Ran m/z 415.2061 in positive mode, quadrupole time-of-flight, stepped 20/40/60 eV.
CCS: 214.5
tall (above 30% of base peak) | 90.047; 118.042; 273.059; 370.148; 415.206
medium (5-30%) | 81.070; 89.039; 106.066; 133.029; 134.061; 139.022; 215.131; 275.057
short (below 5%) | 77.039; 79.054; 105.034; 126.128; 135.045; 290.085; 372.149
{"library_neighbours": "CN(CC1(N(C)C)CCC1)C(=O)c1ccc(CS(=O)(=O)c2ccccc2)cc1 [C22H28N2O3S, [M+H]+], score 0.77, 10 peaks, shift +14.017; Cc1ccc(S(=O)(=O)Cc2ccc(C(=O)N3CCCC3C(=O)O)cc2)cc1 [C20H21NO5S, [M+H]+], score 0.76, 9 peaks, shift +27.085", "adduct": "[M+H]+", "neutral_mass": "414.1977", "formula": "C23H30N2O3S", "fragments": "370.148 C21H24NO3S+; 273.059 C15H13O3S+; 134.061 C8H8NO+; 118.042 C8H6O+; 90.047 C7H6+", "smiles": "S(=O)(=O)(Cc1ccc(C(=O)NCC2(N(C)C)CCCC2)cc1)c1ccc(C)cc1"}
